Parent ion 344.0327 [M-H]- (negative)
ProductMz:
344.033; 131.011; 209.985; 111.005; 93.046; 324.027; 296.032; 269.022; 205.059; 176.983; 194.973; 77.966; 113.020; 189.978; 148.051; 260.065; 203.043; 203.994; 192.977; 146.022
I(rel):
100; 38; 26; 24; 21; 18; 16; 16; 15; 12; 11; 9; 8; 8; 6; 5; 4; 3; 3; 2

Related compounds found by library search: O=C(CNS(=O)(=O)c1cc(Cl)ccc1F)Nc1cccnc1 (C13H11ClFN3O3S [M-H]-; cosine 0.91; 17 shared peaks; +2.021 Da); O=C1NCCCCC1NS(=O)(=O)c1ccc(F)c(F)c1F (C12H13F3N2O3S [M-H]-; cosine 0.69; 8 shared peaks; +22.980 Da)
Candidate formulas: C13H10F3N3O3S (+1.4 ppm), C10H15Cl2F2N5S (+1.9 ppm), C10H17ClF5NS2 (-3.3 ppm), C7H12F5N3O5S (-5.2 ppm), C13H13ClF5NS (+6.5 ppm); 114 CHNOPSFCl formulas within 10 ppm
Proposed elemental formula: C13H10F3N3O3S
What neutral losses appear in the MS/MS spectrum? FH (hydrogen fluoride) to 324.027
SMILES: O=C(CNS(=O)(=O)c1cc(F)c(F)cc1F)Nc1cccnc1
Which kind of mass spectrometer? Bruker timsTOF Pro 2
Energy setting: 20/40/60 eV combined
CCS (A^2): 169.0
